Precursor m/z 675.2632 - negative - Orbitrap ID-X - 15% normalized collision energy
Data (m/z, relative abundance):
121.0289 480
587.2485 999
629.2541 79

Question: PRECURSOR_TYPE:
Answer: [M+HCOO]-
Question: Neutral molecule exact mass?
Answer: 630.2676
Question: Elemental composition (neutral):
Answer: C33H42O12
Question: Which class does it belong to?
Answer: Diterpenoids
Question: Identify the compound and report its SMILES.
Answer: OC12CC(OC(C)=O)C(C)=C(C(OC(C)=O)C(O)C3(C)C(O)CC4OCC4(OC(C)=O)C3C1OC(=O)c1ccccc1)C2(C)C
Question: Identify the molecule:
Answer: 9-Dihydro-13-acetylbaccatin III
Question: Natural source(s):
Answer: Taxus wallichiana
